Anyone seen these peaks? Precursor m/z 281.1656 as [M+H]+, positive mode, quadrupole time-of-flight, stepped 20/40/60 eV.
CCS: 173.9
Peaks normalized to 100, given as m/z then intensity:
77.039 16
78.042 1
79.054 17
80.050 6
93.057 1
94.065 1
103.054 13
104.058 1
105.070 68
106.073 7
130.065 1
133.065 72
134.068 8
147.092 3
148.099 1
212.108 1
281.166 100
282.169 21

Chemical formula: C18H20N2O
Functional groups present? amide; benzene ring; pyridine; pyrrolidine
Top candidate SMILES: c1cc(C)c(C(=O)N2CCCC2c2ccncc2)cc1C
